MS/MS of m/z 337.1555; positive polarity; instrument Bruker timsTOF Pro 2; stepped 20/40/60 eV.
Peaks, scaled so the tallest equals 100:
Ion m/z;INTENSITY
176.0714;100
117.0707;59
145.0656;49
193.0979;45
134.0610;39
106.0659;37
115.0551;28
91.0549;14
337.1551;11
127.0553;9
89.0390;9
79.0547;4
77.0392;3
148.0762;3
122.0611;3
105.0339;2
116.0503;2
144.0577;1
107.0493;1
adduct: [M+H]+
formula: C20H20N2O3
smiles: CC(=O)NCc1ccc(C(=O)NCCc2cc3ccccc3o2)cc1
